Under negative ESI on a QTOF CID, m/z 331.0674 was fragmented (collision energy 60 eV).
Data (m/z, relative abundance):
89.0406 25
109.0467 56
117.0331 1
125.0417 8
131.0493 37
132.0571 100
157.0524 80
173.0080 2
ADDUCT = [M-H]-
FORMULA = C15H13FN4O2S
SMILES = Cc1ccc(S(=O)(=O)Nc2cnccc2-n2cccn2)cc1F
